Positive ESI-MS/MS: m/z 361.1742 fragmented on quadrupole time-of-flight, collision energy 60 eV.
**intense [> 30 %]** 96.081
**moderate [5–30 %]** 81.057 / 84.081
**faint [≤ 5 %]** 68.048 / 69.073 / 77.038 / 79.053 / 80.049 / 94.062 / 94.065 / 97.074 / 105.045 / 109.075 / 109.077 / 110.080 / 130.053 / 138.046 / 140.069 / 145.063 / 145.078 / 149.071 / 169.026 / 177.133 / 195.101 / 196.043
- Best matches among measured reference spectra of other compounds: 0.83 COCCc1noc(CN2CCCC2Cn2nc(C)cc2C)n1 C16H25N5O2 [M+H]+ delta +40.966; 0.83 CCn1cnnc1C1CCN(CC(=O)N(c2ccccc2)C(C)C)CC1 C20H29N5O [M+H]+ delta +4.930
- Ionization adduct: [M+Na]+
- Exact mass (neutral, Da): 338.1855
- Empirical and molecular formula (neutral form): C18H22N6O
- Give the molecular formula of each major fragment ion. 96.081 C6H10N+, 94.065 C6H8N+, 84.081 C5H10N+, 81.057 C5H7N+
- SMILES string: Cc1cc(C)n(CC2CCCN2Cc2nc(-c3ccccn3)no2)n1
